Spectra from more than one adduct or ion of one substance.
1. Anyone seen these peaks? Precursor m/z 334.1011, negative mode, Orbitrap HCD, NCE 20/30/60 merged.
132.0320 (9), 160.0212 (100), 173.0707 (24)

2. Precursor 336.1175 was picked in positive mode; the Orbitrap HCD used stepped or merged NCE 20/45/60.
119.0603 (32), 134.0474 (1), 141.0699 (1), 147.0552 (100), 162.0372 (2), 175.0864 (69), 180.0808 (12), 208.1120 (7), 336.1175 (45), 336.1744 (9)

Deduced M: 335.1084 from 334.1011 as [M-H]-, 335.1102 from 336.1175 as [M+H]+.
What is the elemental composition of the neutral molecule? C19H17N3OS. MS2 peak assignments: from the [M-H]- precursor, 173.0707 C10H9N2O-, 160.0212 C9H6NS-, 132.0320 C7H4N2O-. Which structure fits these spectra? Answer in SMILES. c1cccc2c1[nH]c(=O)n2CCCSc1cccc2cccnc12.
